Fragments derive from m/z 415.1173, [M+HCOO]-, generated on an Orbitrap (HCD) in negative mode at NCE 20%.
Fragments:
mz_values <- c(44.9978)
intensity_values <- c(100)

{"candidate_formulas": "C17H15FN6O3 (+0.4 ppm), C14H24FO8P (-0.5 ppm), C18H19N4O3P (-1.0 ppm), C11H20ClF5N4O2 (-1.1 ppm), C14H22ClF3N4S (-4.0 ppm); 57 CHNOPSFCl formulas within 5 ppm", "formula": "C17H15FN6O3", "smiles": "c1cc(-c2ccc(-c3nnn(C)n3)nc2)c(F)cc1N1CC(CO)OC1=O", "name": "Tedizolid"}
